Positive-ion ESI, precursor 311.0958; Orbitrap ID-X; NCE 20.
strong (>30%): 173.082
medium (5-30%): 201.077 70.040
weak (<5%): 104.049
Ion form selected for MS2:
[M+H]+
Exact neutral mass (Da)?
310.0888
Q: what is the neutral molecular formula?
C16H14N4OS
IHD?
12
Candidate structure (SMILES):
O=C(Nn1cnnc1)C(Sc1ccccc1)c1ccccc1
